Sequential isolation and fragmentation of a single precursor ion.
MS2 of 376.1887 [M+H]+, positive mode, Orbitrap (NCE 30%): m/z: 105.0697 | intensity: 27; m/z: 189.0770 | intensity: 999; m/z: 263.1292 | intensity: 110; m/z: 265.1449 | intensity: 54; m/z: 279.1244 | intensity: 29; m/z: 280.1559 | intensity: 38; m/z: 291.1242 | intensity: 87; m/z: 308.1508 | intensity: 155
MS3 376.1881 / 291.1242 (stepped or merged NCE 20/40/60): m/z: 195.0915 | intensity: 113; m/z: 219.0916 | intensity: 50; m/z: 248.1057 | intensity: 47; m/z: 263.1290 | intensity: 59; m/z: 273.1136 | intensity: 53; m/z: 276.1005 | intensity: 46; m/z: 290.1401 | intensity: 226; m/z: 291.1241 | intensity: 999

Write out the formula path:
C20H22N7O+, minus C3H7N3 gives C17H15N4O+
1. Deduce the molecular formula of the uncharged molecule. C20H21N7O
2. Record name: 1,1'-dimethyl-N-({3-[(1H-pyrazol-1-yl)methyl]phenyl}methyl)-1H,1'H-[3,4'-bipyrazole]-4-carboxamide
3. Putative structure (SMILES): Cn1cc(-c2nn(C)cc2C(=O)NCc2cccc(Cn3cccn3)c2)cn1
